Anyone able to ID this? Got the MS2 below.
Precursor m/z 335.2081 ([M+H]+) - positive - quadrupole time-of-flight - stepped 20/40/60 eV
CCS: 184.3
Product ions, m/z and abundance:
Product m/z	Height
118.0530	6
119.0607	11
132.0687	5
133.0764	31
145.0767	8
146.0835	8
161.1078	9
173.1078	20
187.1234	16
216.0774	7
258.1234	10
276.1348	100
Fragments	276.1348 C14H18N3O3+, 173.1078 C11H13N2+, 133.0764 C8H9N2+
Formula	C17H26N4O3
Rdbe	7
Groups	amide; alcohol; aniline nitrogen; urea; benzene ring; piperidine
Smiles	CCCNC(=O)NC(=O)CNc1ccccc1N1CCC(O)CC1
